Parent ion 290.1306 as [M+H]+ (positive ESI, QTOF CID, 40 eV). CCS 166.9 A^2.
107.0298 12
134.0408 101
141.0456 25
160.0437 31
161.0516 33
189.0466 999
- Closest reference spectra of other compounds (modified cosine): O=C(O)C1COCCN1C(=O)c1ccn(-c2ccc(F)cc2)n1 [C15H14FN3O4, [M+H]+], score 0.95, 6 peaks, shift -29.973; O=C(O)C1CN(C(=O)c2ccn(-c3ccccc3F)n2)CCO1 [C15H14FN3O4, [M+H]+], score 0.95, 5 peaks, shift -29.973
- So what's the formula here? C15H16FN3O2
- Assign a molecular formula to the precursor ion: C15H17FN3O2+
- Functional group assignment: amide; benzene ring; pyrazole; aryl fluoride
- Write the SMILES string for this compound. O=C(NCC1CCCO1)c1ccn(-c2ccc(F)cc2)n1
